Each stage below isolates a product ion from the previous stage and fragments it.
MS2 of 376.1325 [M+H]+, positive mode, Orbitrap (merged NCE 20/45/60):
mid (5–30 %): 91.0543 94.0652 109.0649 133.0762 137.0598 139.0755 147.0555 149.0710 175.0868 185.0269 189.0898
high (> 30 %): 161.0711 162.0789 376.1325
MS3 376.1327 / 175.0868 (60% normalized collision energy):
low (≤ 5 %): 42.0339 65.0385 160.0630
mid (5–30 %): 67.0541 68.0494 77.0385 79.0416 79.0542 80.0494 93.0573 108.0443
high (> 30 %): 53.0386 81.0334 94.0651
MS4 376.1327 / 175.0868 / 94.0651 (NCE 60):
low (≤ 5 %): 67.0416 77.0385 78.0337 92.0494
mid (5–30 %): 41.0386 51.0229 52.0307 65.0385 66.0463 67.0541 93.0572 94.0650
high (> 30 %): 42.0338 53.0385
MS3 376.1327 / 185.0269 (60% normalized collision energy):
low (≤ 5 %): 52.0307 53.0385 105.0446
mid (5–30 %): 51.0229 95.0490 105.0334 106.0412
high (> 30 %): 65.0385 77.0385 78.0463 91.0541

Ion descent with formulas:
C18H22N3O4S+, minus C8H11NO3S gives C10H11N2O+, minus C4H3NO gives C6H8N+
C18H22N3O4S+, minus C10H13N3O gives C8H9O3S+
Question: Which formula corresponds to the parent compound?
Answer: C18H21N3O4S
Question: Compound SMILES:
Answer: O=S(=O)(NCCc1nc(-c2ccco2)cn1C)c1ccc(OC)cc1C
